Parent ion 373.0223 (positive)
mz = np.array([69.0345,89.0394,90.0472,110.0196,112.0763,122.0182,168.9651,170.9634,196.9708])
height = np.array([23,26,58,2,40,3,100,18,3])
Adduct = [M+H]+
Neutral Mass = 372.0143
Formula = C14H17BrN2O3S
Fragments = 168.9651 C7H6Br+, 112.0763 C6H10NO+, 90.0472 C7H6+, 89.0394 C7H5+, 69.0345 C4H5O+
Rdbe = 7
Groups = amide, sulfonamide, benzene ring, aryl bromide
Name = 1-(4-bromo-2-methylbenzenesulfonyl)-3-cyclopropanecarbonylimidazolidine
Smiles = C1N(C(=O)C2CC2)CCN1S(=O)(=O)c1ccc(Br)cc1C
Instrument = Bruker timsTOF Pro 2
Collision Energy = 60 eV
Ccs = 178.0
